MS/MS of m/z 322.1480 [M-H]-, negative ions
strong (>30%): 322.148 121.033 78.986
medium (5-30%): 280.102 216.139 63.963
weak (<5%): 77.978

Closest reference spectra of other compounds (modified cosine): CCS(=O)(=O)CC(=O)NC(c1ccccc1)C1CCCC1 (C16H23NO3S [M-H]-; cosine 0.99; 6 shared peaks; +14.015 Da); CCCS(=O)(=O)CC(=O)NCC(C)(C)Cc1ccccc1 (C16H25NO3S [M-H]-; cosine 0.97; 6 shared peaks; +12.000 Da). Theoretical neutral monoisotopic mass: 323.1555. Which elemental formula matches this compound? C17H25NO3S. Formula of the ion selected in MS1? C17H24NO3S-. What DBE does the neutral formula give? 6. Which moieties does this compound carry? amide, sulfone, benzene ring. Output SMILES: Cc1cccc(C2(NC(=O)CS(=O)(=O)C(C)C)CCCC2)c1. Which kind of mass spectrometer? Bruker timsTOF Pro 2. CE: stepped 20/40/60 eV. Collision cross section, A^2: 178.8.
